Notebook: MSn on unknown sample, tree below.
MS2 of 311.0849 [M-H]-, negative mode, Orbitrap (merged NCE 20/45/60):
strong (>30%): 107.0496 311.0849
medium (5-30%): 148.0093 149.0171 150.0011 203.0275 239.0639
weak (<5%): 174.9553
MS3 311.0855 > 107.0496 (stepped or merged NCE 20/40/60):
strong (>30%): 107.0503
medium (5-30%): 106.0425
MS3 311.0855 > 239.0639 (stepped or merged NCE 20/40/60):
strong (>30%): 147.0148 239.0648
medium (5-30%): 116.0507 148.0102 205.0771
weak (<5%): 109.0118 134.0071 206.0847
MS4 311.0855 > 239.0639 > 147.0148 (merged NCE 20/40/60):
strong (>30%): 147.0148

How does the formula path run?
C17H15N2O2S- -(C10H8N2OS)-> C7H7O-
C17H15N2O2S- -(C3H4O2)-> C14H11N2S-
Question: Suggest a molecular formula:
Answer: C17H16N2O2S
Question: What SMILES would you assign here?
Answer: Cc1ccccc1OC(C)C(=O)Nc1nc2ccccc2s1
